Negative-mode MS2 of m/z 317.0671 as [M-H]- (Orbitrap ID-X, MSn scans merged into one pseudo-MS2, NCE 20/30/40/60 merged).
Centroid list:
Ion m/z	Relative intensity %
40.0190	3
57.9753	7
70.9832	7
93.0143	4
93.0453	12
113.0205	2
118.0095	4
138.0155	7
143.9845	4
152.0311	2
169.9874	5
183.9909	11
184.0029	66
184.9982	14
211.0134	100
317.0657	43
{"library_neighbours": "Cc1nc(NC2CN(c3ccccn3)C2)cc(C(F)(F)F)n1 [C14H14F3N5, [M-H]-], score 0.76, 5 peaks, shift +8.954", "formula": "C15H12F2N4S", "precursor_ion": "C15H11F2N4S-", "smiles": "Fc1cc(F)c2nc(NC3CN(c4ccccn4)C3)sc2c1"}
